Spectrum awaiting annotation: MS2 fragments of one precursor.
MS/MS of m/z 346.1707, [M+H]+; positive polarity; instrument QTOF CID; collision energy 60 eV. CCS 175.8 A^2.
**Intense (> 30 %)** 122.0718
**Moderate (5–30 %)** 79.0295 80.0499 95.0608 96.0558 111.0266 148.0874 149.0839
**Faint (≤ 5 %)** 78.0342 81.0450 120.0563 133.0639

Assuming [M+H]+, subtracting the adduct gives 346.1707 - 1.0073 = 345.1634 Da for the neutral.
Note: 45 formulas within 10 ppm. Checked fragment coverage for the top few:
C17H23N5OS +3.2 ppm, 100%
C13H23N5O6 -4.1 ppm, 100%
C14H21F2N5O3 +6.3 ppm, 100%
C14H27N5OS2 -6.6 ppm, 100%
C16H22F3N3O2 -8.7 ppm, 100%
Equal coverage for C17H23N5OS and C13H23N5O6 in the MS/MS; the formula we report is C17H23N5OS (+3.2 ppm, RDBE 9).
Can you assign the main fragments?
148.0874 C8H10N3+, loss of C9H14N2OS
122.0718 C6H8N3+, loss of C11H16N2OS
111.0266 C6H7S+, loss of C11H17N5O
96.0558 C4H6N3+, loss of C13H18N2OS
95.0608 C5H7N2+, loss of C12H17N3OS
80.0499 C5H6N+, loss of C12H18N4OS
79.0295 C4H3N2+, loss of C13H21N3OS
Cleaved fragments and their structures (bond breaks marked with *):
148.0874 *CCN(CC*)c1ncccn1
111.0266 *Cc1ccc(C)s1
96.0558 *N(*)c1ncccn1
79.0295 *c1ncccn1
Compound: Cc1ccc(CC(C)NC(=O)N2CCN(c3ncccn3)CC2)s1; Formula: C17H23N5OS
Positional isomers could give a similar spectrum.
